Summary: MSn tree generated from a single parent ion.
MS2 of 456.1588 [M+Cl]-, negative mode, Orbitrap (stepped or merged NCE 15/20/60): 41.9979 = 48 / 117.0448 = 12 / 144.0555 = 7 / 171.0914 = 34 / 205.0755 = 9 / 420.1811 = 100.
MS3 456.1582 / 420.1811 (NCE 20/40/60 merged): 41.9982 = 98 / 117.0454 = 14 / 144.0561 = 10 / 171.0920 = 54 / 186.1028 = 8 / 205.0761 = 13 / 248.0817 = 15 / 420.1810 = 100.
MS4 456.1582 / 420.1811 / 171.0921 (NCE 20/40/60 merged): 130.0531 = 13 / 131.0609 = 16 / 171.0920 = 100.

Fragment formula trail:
C26H23ClN5O-, minus ClH gives C26H22N5O-, minus C15H11N3O gives C11H11N2-
1. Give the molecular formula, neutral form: C26H23N5O
2. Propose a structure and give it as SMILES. CC(C)C(NC(=O)c1cc(-c2cccnc2)nc2ccccc12)c1nc2ccccc2[nH]1
